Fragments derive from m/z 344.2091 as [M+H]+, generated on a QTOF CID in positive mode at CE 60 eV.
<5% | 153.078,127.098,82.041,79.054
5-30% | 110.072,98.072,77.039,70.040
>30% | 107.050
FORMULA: C18H25N5O2
SMILES: CCn1cnnc1CNC(=O)NCc1ccc(OC2CCCC2)cc1
